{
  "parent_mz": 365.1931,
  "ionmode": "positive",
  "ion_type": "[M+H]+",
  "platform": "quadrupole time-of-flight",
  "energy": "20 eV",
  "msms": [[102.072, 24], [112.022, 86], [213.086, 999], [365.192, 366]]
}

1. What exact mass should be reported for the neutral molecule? 364.1845
2. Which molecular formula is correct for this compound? C17H25FN6S
3. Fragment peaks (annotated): 213.086 C10H14FN2S+; 112.022 C5H6NS+
4. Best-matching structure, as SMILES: C1(F)CC(CN(C)Cc2nc(C3CC3)n[nH]2)N(Cc2scnc2C)C1
